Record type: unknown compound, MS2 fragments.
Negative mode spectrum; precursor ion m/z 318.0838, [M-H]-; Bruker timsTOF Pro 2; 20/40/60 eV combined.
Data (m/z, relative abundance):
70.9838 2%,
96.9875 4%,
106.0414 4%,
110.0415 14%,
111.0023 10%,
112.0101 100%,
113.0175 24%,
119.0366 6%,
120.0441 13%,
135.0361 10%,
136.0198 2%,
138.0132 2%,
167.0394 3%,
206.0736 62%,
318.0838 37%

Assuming [M-H]-, subtracting the adduct gives 318.0838 + 1.0073 = 319.0911 Da for the neutral.
Of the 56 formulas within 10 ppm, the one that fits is C14H14FN5OS (+2.4 ppm, RDBE 10).
Breaking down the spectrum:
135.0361 C7H4FN2-, loss of C7H9N3OS
120.0441 C7H6NO-, loss of C7H7FN4S
110.0415 C6H5FN-, loss of C8H8N4OS
Each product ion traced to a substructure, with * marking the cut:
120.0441 *C(=O)Nc1cccc(*)c1
110.0415 *Nc1cccc(F)c1
The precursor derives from N-(3-fluorophenyl)-2-[methyl({6-methylimidazo[2,1-b][1,3,4]thiadiazol-2-yl})amino]acetamide (C14H14FN5OS), SMILES Cc1cn2nc(N(C)CC(=O)Nc3cccc(F)c3)sc2n1.
